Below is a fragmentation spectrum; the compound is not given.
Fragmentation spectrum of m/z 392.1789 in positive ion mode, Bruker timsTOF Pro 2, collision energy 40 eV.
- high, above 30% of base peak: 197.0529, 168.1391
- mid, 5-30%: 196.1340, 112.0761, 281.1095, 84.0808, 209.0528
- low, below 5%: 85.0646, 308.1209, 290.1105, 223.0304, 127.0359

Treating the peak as [M+H]+ leaves a neutral of 392.1789 - 1.0073 = 391.1716 Da.
Formula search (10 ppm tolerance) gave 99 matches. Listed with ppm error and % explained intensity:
C15H21N9O4 -0.1 ppm, 100%
C15H29N5O3S2 +1.1 ppm, 100%
C20H23F2N3O3 +2.2 ppm, 100%
C14H25N5O8 +3.4 ppm, 100%
The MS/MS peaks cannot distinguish C20H23F2N3O3 from C15H21N9O4. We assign C20H23F2N3O3 (+2.2 ppm error, RDBE 10).
Taking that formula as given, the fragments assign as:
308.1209 C15H16F2N3O2+, loss of C5H8O
281.1095 C14H15F2N2O2+, loss of C6H9NO
209.0528 C10H7F2N2O+, loss of C10H17NO2
197.0529 C9H7F2N2O+, loss of C11H17NO2
168.1391 C10H18NO+, loss of C10H6F2N2O2
112.0761 C6H10NO+, loss of C14H14F2N2O2
85.0646 C5H9O+, loss of C15H15F2N3O2
84.0808 C5H10N+, loss of C15H14F2N2O3; tetrahydropyridinium (piperidine type)
In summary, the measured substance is CC(C)(C)C(=O)N1CCCC(C(=O)Nc2nc(-c3c(F)cccc3F)co2)C1, of composition C20H23F2N3O3.
